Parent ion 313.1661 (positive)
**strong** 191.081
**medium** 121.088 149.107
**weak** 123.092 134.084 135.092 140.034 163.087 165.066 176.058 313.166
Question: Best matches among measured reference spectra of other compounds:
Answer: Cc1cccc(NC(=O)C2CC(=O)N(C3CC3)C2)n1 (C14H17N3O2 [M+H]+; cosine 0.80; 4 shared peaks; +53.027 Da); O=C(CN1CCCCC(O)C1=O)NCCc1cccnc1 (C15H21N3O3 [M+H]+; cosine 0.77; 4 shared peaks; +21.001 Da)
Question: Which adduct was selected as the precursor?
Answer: [M+H]+
Question: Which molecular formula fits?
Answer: C17H20N4O2
Question: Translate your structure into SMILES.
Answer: CCc1cc(N2CCN(c3ccc(C(=O)O)cn3)CC2)ccn1
Question: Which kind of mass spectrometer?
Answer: Orbitrap ID-X
Question: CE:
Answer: 45% (normalized)
